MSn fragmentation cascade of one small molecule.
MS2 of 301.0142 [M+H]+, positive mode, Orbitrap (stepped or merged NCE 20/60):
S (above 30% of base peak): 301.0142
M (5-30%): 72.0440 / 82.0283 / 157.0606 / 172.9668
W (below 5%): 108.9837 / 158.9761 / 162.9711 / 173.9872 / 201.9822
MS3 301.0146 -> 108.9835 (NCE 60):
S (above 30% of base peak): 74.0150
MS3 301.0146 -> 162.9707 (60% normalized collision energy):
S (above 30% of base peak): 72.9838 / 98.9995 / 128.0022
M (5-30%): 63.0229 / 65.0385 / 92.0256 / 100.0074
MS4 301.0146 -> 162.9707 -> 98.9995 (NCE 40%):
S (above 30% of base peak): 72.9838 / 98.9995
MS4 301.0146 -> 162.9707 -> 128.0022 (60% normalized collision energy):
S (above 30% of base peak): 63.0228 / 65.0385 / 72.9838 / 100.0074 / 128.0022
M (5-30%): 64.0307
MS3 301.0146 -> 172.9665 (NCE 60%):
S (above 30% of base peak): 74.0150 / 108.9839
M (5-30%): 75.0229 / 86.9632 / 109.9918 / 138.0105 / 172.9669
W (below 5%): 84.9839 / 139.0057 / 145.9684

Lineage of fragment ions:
C12H11Cl2N2O3+ -(C6H9ClN2O3)-> C6H2Cl+
C12H11Cl2N2O3+ -(C6H6N2O2)-> C6H5Cl2O+ -(CHClO)-> C5H4Cl+
C12H11Cl2N2O3+ -(C6H6N2O2)-> C6H5Cl2O+ -(Cl)-> C6H5ClO+
What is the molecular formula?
C12H10Cl2N2O3
Report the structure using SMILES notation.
Cn1c(Oc2ccc(Cl)c(Cl)c2)cc(=O)n(C)c1=O
